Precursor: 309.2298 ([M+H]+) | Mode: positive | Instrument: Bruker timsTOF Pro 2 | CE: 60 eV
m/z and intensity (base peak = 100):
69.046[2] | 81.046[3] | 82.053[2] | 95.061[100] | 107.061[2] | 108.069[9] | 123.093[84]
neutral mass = 308.2212
formula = C16H28N4O2
rdbe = 5
name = N-[1-(1-ethyl-1H-imidazol-2-yl)ethyl]-2-(propan-2-yl)-1,4-oxazepane-4-carboxamide
smiles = CCn1ccnc1C(C)NC(=O)N1CCCOC(C(C)C)C1
